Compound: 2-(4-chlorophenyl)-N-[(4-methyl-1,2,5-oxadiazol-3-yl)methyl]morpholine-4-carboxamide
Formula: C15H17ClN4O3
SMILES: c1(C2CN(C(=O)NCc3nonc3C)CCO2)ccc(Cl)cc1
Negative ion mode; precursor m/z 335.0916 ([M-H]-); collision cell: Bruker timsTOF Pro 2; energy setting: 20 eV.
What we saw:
+++, above 30% of base peak: 196.0535
++, 5-30%: 83.0255, 153.0114, 166.0437, 335.0919
+, below 5%: 181.0723
